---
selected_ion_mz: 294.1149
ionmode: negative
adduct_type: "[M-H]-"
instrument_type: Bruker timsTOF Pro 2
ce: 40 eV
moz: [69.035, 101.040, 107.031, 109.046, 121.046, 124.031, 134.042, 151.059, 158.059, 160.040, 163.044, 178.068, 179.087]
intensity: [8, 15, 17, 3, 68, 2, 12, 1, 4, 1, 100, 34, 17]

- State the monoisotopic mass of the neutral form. 295.1220
- Fragment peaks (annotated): 179.087 C11H12FO-; 178.068 C10H9FNO-; 163.044 C9H6FNO-; 134.042 C8H5FN-; 121.046 C8H6F-; 109.046 C7H6F-; 107.031 C7H4F-; 69.035 C4H5O-
- Give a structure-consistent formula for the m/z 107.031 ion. C7H4F-
- Fragment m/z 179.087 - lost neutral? C4H5NO3
- Empirical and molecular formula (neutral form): C15H18FNO4
- Can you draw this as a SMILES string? CN(CC(=O)O)C(=O)c1ccc(F)c(COCC2CC2)c1
- So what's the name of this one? 2-(1-{3-[(cyclopropylmethoxy)methyl]-4-fluorophenyl}-N-methylformamido)acetic acid
